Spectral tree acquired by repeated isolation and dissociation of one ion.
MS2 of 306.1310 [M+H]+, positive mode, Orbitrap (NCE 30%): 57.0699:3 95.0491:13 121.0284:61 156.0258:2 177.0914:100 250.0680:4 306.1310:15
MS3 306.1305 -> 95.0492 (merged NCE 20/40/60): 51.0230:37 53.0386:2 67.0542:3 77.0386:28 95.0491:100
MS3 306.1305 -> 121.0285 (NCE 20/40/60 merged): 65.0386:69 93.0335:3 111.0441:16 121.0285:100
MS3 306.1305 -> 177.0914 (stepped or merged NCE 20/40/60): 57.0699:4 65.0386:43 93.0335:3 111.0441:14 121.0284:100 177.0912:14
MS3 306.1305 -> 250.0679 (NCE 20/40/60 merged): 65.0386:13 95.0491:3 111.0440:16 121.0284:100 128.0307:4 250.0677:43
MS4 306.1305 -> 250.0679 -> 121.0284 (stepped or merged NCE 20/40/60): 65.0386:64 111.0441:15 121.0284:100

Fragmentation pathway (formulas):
C17H18F2NO2+ -(C11H11F2NO)-> C6H7O+
C17H18F2NO2+ -(C10H13F2N)-> C7H5O2+
C17H18F2NO2+ -(C6H5F2N)-> C11H13O2+
C17H18F2NO2+ -(C4H8)-> C13H10F2NO2+ -(C6H5F2N)-> C7H5O2+
Elemental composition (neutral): C17H17F2NO2
Elucidated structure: CCCCOc1ccc(C(=O)Nc2ccc(F)cc2F)cc1
